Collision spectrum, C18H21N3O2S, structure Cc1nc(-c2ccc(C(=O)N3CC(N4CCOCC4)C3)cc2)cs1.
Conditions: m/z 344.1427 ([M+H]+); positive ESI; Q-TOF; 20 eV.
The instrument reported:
344.1429	53 <C18H22N3O2S+>
204.0297	5
202.0325	100 <C11H8NOS+>
144.1030	3
126.0915	57 <C7H12NO+>
